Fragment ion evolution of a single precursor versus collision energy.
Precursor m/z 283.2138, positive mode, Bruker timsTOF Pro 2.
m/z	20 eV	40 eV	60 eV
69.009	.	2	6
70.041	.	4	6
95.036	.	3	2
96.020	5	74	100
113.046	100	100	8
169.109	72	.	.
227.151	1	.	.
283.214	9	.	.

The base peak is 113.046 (C3H5N4O+) when the collision energy is low and 96.020 (C3H2N3O+) when it is high.
{"adduct": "[M+H]+", "fragments": "169.109 C7H13N4O+, 113.046 C3H5N4O+, 96.020 C3H2N3O+", "formula": "C14H26N4O2", "smiles": "CC(C)(C)n1cnc(C(=O)NC(C)(C)C(C)(C)CO)n1"}
